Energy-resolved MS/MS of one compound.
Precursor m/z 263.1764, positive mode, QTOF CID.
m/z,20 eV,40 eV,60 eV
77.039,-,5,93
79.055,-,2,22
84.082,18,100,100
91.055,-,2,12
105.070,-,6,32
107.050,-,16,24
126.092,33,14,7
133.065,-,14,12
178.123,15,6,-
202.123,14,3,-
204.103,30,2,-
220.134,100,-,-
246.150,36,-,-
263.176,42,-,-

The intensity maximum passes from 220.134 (C13H18NO2+) at low energy to 84.082 (C5H10N+) at high energy.
Q: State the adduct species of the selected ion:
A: [M+H]+
Q: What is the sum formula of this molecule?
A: C15H22N2O2
Q: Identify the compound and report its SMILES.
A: CC(N)CC(=O)N1CCC(Oc2ccccc2)CC1
Q: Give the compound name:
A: 3-amino-1-(4-phenoxypiperidin-1-yl)butan-1-one
